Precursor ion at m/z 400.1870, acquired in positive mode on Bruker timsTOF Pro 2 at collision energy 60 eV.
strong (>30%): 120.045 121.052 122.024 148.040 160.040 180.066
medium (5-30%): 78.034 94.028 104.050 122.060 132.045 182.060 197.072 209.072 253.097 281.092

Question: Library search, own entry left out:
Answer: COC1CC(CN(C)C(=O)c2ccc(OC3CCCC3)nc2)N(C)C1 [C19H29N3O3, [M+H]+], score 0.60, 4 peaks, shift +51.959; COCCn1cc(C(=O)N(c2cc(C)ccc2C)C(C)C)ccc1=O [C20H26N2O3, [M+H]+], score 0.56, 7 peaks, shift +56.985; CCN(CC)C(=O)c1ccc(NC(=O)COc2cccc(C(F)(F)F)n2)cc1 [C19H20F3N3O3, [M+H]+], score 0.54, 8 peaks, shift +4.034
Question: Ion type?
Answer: [M+H]+
Question: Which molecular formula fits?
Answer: C21H25N3O5
Question: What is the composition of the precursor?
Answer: C21H26N3O5+
Question: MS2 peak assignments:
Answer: 180.066 C9H10NO3+; 122.024 C6H4NO2+; 120.045 C7H6NO+
Question: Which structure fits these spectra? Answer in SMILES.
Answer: COCCn1cc(C(=O)Nc2cccc(C(=O)N3CCOCC3)c2C)ccc1=O
